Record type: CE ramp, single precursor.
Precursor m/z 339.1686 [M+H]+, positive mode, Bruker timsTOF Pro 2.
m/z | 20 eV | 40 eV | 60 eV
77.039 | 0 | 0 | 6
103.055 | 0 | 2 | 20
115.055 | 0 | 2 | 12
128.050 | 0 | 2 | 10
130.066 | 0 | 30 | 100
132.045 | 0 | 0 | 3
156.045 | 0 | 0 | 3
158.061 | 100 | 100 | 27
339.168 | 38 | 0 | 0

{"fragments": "158.061 C10H8NO+; 128.050 C9H6N+", "formula": "C18H21F3N2O", "smiles": "CCCC1(C(F)(F)F)CCCN1Cc1cc2ccccc2[nH]c1=O"}
